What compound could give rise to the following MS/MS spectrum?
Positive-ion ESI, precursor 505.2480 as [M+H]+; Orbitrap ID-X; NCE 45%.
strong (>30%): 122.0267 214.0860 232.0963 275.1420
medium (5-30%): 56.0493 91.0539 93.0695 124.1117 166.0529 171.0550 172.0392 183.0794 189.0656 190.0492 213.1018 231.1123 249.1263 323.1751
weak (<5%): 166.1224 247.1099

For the [M+H]+ case the neutral comes to 505.2480 - 1.0073 = 504.2407 Da.
Elemental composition C25H36N4O5S (+0.2 ppm, RDBE 10), picked from 125 formulas within 5 ppm.
Breaking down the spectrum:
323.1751 C20H23N2O2+, loss of C5H14N2O3S
275.1420 C12H23N2O3S+, loss of C13H14N2O2
214.0860 C13H12NO2+, loss of C12H25N3O3S
183.0794 C5H15N2O3S+, loss of C20H22N2O2
124.1117 C8H14N+, loss of C17H23N3O5S
122.0267 C3H8NO2S+, loss of C22H29N3O3
93.0695 C7H9+, loss of C18H28N4O5S
Which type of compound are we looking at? Organoheterocyclic compounds > Quinolines and derivatives
Final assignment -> Velusetrag, C25H36N4O5S, CC(C)n1c(=O)c(C(=O)NC2CC3CCC(C2)N3CC(O)CN(C)S(C)(=O)=O)cc2ccccc21
